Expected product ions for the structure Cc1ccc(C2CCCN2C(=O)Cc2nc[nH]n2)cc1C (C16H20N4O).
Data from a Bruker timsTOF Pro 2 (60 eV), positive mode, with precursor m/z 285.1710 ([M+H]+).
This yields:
144.0938 (19, C11H12+), 143.0860 (13, C11H11+), 142.0779 (6, C11H10+), 131.0860 (7, C10H11+), 129.0705 (100, C10H9+), 128.0625 (30, C10H8+), 127.0549 (9, C10H7+), 119.0863 (25, C9H11+), 117.0702 (9, C9H9+), 116.0622 (7, C9H8+), 115.0548 (18, C9H7+), 110.0358 (13, C4H4N3O+), 105.0705 (16, C8H9+), 103.0550 (5, C8H7+), 91.0547 (22, C7H7+), 82.0409 (18, C3H4N3+)
